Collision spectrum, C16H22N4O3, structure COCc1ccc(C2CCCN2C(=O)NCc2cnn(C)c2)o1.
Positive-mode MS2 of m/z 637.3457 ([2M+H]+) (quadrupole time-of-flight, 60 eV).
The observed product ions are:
strong (>30%): 95.0611 [C5H7N2+]
medium (5-30%): 70.0656 [C4H8N+] 151.0879 [C8H11N2O+] 137.0736
weak (<5%): 164.1212 162.0925 [C10H12NO+] 121.0671 150.0926 [C9H12NO+] 317.1590 [C16H21N4O3+]
